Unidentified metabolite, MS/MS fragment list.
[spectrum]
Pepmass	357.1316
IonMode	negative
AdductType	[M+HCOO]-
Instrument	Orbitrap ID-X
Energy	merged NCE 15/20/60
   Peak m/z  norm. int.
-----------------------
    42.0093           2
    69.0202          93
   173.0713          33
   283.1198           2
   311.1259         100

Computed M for [M+HCOO]-: 357.1316 - 44.9982 = 312.1334
Accurate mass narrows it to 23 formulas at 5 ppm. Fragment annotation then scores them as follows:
C15H16N6O2 -0.2 ppm, 100%
C12H20ClF3N4 +1.7 ppm, 86%
C10H17ClN10 +2.5 ppm, 100%
C12H17FN6O3 -3.9 ppm, 99%
C10H16F4N6O +3.9 ppm, 100%
Fragment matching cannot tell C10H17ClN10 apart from C15H16N6O2; the correct formula is C15H16N6O2 (-0.2 ppm, RDBE 11).
Explaining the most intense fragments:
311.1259 C15H15N6O2-, loss of formic acid from the adduct (CH2O2)
173.0713 C10H9N2O-, loss of C6H8N4O3
69.0202 CHN4-, loss of C15H16N2O4
Substructures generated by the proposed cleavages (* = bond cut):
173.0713 *Nc1ccc2c(C)cc(=O)[nH]c2c1
69.0202 *n1cnnn1
So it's Cc1cc(=O)[nH]c2cc(NC(=O)CCCn3cnnn3)ccc12, which fits C15H16N6O2.
